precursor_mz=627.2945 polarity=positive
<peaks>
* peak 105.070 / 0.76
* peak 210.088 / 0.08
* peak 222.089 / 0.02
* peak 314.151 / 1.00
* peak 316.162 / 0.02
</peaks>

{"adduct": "[2M+H]+", "neutral_mass": "313.1426", "formula": "C17H19N3O3", "fragments": "314.151 C17H20N3O3+; 210.088 C9H12N3O3+; 105.070 C8H9+", "smiles": "COC(=O)N1CCc2nn(Cc3ccc(C)cc3)c(=O)cc2C1", "instrument": "Bruker timsTOF Pro 2", "collision_energy": "40 eV", "ccs": "246.7"}
